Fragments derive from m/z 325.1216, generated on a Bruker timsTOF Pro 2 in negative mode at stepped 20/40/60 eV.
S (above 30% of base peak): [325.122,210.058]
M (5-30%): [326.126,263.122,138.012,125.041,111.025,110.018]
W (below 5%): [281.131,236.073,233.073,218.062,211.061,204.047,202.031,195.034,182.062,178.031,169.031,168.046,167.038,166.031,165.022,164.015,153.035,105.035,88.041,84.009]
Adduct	[M-H]-
Formula	C15H19FN2O5
Smiles	COc1ccc(C(=O)N2CC(O)C(N(C)CC(=O)O)C2)cc1F
